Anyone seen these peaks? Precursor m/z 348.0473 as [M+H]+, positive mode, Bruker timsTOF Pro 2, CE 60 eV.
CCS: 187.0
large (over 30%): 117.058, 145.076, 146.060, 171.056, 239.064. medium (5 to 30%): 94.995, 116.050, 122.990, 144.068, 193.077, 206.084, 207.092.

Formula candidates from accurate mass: C15H13N3O3S2 (+0.5 ppm), C17H14ClNO3S (+5.0 ppm), C11H13N3O8S (-6.7 ppm), C14H16Cl2FN3S (-7.4 ppm); 110 CHNOPSFCl formulas within 10 ppm
Which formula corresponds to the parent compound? C15H13N3O3S2
Please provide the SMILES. Cc1cc(S(N)(=O)=O)sc1C(=O)Nc1ccc2ncccc2c1
